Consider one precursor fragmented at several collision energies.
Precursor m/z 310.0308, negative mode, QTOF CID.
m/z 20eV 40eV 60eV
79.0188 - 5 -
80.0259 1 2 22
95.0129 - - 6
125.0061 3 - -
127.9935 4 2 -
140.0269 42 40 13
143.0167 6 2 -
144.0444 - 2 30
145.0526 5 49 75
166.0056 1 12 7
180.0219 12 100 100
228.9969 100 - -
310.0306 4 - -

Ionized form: [M-H]-. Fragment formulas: 180.0219 C9H7ClNO-; 166.0056 C8H5ClNO-; 145.0526 C9H7NO-; 144.0444 C9H6NO-; 140.0269 C7H7ClN-. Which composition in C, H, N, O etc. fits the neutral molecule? C14H14ClNO3S. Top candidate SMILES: Cc1ccc(Cl)cc1NC(=O)CS(=O)c1ccoc1C. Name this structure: N-(5-chloro-2-methylphenyl)-2-[(2-methylfuran-3-yl)sulfinyl]acetamide.
